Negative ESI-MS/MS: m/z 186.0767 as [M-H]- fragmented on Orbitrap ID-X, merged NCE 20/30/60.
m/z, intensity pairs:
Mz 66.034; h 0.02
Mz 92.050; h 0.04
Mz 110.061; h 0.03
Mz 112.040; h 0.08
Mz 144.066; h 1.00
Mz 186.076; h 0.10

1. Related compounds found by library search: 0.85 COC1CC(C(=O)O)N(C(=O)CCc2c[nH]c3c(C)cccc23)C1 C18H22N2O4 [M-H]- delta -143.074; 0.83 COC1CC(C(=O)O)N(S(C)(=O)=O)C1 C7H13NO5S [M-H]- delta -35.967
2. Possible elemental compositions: C8H13NO4 (-2.6 ppm), C9H14FNS (+4.7 ppm)
3. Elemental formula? C8H13NO4
4. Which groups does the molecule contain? carboxylic acid; amide; methoxy; pyrrolidine
5. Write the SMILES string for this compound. C1C(OC)CN(C(C)=O)C1C(=O)O
